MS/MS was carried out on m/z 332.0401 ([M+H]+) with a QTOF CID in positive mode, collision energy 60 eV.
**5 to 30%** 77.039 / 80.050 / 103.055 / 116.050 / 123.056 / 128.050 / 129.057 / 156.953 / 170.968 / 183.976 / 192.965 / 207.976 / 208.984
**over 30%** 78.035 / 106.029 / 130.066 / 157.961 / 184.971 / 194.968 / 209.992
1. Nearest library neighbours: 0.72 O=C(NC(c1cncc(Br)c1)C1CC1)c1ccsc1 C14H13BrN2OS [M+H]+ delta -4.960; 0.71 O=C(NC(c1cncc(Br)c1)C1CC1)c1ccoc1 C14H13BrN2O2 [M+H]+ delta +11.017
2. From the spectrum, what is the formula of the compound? C15H14BrN3O
3. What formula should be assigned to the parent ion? C15H15BrN3O+
4. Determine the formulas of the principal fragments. 157.961 C5H5BrN+; 130.066 C9H8N+; 78.035 C5H4N+
5. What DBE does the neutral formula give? 10
6. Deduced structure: O=C(NC(c1cncc(Br)c1)C1CC1)c1ccncc1
7. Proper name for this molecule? N-[(5-bromopyridin-3-yl)(cyclopropyl)methyl]pyridine-4-carboxamide
